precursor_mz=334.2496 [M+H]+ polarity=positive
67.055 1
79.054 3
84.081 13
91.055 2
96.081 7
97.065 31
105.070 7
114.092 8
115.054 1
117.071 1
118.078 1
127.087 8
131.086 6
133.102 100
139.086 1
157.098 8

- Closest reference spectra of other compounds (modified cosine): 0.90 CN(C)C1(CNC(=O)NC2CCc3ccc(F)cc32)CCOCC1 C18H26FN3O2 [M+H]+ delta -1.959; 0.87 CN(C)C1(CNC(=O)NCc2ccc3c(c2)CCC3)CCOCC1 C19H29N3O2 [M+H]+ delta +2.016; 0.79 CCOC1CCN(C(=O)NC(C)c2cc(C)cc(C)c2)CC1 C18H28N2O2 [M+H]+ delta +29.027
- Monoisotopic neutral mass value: 333.2416
- Which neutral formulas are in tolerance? C19H31N3O2 (+2.1 ppm), C18H36ClNO2 (-3.4 ppm), C16H35N3O2S (-8.0 ppm); 11 CHNOPSFCl formulas within 10 ppm
- Based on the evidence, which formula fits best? C19H31N3O2
- Molecular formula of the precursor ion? C19H32N3O2+
- Annotate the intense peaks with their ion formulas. 133.102 C10H13+; 97.065 C6H9O+; 84.081 C5H10N+
- Identify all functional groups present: tertiary amine; urea; benzene ring
- Proposed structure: Cc1ccc(C)c(C(C)NC(=O)NCC2(N(C)C)CCOCC2)c1
- Which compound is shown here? 3-{[4-(dimethylamino)oxan-4-yl]methyl}-1-[1-(2,5-dimethylphenyl)ethyl]urea
- Instrument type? Bruker timsTOF Pro 2
- Which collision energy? 40 eV
- Collision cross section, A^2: 179.4
